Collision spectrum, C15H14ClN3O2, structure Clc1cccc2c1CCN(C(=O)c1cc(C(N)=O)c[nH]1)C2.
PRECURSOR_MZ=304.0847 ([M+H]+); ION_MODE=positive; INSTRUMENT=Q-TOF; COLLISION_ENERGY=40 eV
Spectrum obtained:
s (above 30% of base peak)	94.029 [C5H4NO+]; 120.009 [C6H2NO2+]; 137.035 [C6H5N2O2+]; 168.058 [C9H11ClN+]
m (5-30%)	115.055 [C9H7+]; 116.062 [C9H8+]; 132.081 [C9H10N+]; 141.058 [C10H7N+]; 151.032 [C9H8Cl+]; 159.069; 176.027 [C10H7ClN+]; 194.037 [C10H9ClNO+]
w (below 5%)	66.035 [C4H4N+]; 92.013 [C5H2NO+]; 103.055 [C8H7+]; 140.050 [C10H6N+]
Collision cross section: 178.6
